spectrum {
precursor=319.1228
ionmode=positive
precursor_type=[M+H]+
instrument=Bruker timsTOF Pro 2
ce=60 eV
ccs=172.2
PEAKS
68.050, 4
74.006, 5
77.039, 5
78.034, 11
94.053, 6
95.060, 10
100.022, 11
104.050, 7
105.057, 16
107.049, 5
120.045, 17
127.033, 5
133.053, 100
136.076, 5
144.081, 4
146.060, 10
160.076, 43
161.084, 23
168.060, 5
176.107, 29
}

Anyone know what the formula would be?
C15H18N4O2S
Inferred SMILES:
COc1ccccc1N1CCCC(Nc2nc(C)ns2)C1=O
